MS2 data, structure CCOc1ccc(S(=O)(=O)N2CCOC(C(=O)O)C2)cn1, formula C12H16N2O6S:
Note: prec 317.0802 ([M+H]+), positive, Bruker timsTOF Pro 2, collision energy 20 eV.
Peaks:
mz,intensity,formula
84.0452,9,C4H6NO+
86.0609,13,C4H8NO+
157.9913,4,C5H4NO3S+
170.0276,5,C7H8NO2S+
186.0227,14,C7H8NO3S+
188.0382,3,C7H10NO3S+
243.0441,49,C9H11N2O4S+
271.0755,29,C11H15N2O4S+
289.0495,14,C10H13N2O6S+
317.0808,100,C12H17N2O6S+
Collision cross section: 165.3
